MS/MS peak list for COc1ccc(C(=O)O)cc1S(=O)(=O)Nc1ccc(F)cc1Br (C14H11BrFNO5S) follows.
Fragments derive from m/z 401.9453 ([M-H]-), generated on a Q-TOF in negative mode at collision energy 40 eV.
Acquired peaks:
strong (>30%): 187.951
medium (5-30%): 78.919 121.029 168.997 170.005 187.955 251.911
CCS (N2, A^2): 172.6
